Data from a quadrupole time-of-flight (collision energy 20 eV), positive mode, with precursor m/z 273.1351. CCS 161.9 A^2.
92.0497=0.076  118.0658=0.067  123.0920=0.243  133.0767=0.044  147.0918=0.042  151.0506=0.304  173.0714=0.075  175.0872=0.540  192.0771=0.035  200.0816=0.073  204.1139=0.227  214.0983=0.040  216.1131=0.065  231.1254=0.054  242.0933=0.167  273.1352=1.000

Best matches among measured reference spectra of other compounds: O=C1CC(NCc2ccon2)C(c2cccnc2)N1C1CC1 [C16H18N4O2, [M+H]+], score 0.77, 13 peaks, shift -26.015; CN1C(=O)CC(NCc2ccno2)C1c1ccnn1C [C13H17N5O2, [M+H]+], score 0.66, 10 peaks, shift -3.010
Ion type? [M+H]+
State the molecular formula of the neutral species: C14H16N4O2
Identify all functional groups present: lactam; secondary amine; pyridine
Q: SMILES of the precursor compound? CN1C(=O)CC(NCc2ccon2)C1c1cccnc1
